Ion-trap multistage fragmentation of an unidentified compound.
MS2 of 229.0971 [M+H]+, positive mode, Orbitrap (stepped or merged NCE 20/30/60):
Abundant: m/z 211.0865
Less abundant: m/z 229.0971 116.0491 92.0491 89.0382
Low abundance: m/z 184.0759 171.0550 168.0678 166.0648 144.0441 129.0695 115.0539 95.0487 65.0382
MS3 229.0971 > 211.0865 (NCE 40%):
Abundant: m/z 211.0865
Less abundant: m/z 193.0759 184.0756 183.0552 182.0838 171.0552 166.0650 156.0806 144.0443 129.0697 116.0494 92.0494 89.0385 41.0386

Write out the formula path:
C13H13N2O2+ -(H2O)-> C13H11N2O+
Q: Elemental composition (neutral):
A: C13H12N2O2
Q: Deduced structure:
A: O=C(O)c1ccccc1-n1ccc(C2CC2)n1
